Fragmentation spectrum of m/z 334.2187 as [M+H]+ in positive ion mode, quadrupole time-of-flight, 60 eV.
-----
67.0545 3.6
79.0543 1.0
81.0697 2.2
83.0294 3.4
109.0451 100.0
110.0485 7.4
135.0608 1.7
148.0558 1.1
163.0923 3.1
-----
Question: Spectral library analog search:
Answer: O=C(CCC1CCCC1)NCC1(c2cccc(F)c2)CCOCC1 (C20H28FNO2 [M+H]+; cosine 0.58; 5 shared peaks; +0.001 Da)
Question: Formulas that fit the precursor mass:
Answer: C13H28FN7S (+1.0 ppm), C20H28FNO2 (+3.0 ppm), C20H31NOS (-3.6 ppm), C10H26F3N7O2 (+4.2 ppm), C17H32FNO2S (-7.1 ppm); 13 CHNOPSFCl formulas within 10 ppm
Question: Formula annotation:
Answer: C20H28FNO2
Question: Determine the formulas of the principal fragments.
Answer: 163.0923 C11H12F+, 109.0451 C7H6F+, 67.0545 C5H7+
Question: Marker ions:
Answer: 109.0451 = fluorobenzyl
Question: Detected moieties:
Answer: amide; alcohol; benzene ring; aryl fluoride
Question: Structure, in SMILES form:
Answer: O=C(NCC1CCCC(CO)C1)C1(c2ccccc2F)CCCC1
Question: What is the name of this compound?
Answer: 1-(2-fluorophenyl)-N-{[(1S,3R)-3-(hydroxymethyl)cyclohexyl]methyl}cyclopentane-1-carboxamide
